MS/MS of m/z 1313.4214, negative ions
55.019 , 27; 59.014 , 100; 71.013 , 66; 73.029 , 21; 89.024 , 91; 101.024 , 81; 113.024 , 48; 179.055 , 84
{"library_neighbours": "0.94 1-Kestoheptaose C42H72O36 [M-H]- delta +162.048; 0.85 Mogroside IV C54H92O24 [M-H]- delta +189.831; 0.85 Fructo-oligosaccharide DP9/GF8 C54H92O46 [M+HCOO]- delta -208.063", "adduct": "[M-H]-", "formula": "C48H82O41", "fragments": "179.055 C6H11O6-, 101.024 C4H5O3-, 89.024 C3H5O3-, 71.013 C3H3O2-, 59.014 C2H3O2-", "diagnostic_ions": "113.024 = hexuronic-acid or hexose ring fragment, 59.014 = acetate or sugar cross-ring ion", "class": "Organic oxygen compounds / Organooxygen compounds", "smiles": "OCC1OC(OC2(COC3(COC4(COC5(COC6(COC7(COC8(CO)OC(CO)C(O)C8O)OC(CO)C(O)C7O)OC(CO)C(O)C6O)OC(CO)C(O)C5O)OC(CO)C(O)C4O)OC(CO)C(O)C3O)OC(CO)C(O)C2O)C(O)C(O)C1O", "name": "Fructo-oligosaccharide DP8/GF7", "instrument": "Orbitrap ID-X, MSn scans merged into one pseudo-MS2", "collision_energy": "NCE 20/40/45/60 merged"}
